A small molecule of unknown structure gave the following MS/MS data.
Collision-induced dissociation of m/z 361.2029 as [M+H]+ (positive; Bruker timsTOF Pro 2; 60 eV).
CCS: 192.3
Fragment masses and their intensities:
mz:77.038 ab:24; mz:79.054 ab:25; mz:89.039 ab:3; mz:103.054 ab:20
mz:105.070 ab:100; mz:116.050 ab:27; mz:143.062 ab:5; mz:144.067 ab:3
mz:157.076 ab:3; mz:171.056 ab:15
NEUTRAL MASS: 360.1950
PRECURSOR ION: C22H25N4O+
FRAGMENTS: 116.050 C8H6N+, 105.070 C8H9+, 79.054 C6H7+
DIAGNOSTIC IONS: 77.038 = phenyl
FORMULA: C22H24N4O
RDBE: 13
GROUPS: amide, tertiary amine, benzene ring, piperazine, imidazole
SMILES: Cc1ccccc1CN1CCN(C(=O)c2cncn2-c2ccccc2)CC1
